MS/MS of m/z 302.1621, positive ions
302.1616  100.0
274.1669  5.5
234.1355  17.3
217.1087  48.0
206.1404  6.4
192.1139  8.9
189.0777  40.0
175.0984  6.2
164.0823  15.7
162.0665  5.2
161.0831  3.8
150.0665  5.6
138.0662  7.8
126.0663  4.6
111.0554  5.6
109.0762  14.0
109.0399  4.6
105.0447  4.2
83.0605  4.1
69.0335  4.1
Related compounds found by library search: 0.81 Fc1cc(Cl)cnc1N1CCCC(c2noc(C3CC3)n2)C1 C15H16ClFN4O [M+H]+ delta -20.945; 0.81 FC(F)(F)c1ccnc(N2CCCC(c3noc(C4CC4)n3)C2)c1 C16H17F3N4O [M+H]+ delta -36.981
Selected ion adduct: [M+H]+
If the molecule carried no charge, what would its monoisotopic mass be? 301.1539
Best-fit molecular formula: C15H19N5O2
Total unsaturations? 9
Compound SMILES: n1oc(C2CC2)nc1C1CCCN(c2nccn(C)c2=O)C1
Instrument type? Bruker timsTOF Pro 2
Collision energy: 20/40/60 eV combined
CCS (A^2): 168.7
